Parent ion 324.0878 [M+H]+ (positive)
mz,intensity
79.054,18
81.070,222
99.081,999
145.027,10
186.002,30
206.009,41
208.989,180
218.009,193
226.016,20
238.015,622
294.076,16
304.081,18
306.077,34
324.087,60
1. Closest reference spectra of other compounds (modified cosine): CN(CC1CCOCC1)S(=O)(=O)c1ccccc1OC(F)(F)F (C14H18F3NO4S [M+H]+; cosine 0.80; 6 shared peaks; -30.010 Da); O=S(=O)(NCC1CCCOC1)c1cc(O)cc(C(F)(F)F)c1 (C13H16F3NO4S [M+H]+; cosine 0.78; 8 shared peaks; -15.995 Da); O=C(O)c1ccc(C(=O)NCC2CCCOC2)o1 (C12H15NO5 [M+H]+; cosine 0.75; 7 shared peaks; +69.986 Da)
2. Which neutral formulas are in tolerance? C13H16F3NO3S (+0.7 ppm), C11H13N7O3S (+1.4 ppm), C13H22ClNO2S2 (+7.7 ppm); 65 CHNOPSFCl formulas within 10 ppm
3. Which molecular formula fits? C13H16F3NO3S
4. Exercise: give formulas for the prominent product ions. 238.015 C8H7F3NO2S+; 99.081 C6H11O+; 81.070 C6H9+
5. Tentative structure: O=S(=O)(NCC1CCOCC1)c1ccccc1C(F)(F)F
6. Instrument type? Bruker timsTOF Pro 2
7. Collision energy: 20 eV
8. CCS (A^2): 159.7
